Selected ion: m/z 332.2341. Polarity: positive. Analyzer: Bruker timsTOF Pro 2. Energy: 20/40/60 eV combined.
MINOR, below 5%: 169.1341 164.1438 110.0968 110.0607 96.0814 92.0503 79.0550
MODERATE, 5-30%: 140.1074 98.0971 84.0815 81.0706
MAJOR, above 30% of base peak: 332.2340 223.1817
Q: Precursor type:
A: [M+H]+
Q: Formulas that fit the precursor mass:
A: C19H29N3O2 (+2.6 ppm), C9H27F2N9O2 (+3.8 ppm), C14H30ClN7 (+5.1 ppm), C12H26FN9O (+7.2 ppm), C24H29N (-9.6 ppm); 14 CHNOPSFCl formulas within 10 ppm
Q: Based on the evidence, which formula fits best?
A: C19H29N3O2
Q: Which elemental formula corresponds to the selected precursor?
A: C19H30N3O2+
Q: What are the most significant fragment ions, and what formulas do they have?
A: 223.1817 C13H23N2O+, 164.1438 C11H18N+, 140.1074 C8H14NO+, 110.0607 C6H8NO+, 98.0971 C6H12N+, 84.0815 C5H10N+, 81.0706 C6H9+, 79.0550 C6H7+
Q: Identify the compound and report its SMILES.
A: C1CC(NC(C)=O)CCC1N1CCC(Oc2cccc(C)n2)CC1
